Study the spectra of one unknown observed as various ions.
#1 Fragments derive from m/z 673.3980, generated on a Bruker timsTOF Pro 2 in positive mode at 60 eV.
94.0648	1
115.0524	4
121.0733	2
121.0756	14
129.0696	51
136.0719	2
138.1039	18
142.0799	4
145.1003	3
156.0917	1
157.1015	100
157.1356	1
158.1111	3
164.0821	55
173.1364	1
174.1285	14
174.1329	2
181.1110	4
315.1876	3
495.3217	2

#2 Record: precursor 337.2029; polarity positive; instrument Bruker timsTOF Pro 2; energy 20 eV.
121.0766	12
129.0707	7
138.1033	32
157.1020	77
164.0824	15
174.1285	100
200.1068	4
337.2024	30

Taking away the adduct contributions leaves 336.1954 from 673.3980 as [2M+H]+, 336.1956 from 337.2029 as [M+H]+.
Q: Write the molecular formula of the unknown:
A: C20H24N4O
Q: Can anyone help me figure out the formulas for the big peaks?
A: from the [2M+H]+ precursor, 164.0821 C8H10N3O+; 157.1015 C12H13+; 138.1039 C7H12N3+; 129.0696 C10H9+; 121.0756 C7H9N2+
Q: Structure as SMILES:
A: O=C(NCC1CC12CCc1ccccc12)NC1CCc2[nH]ncc2C1
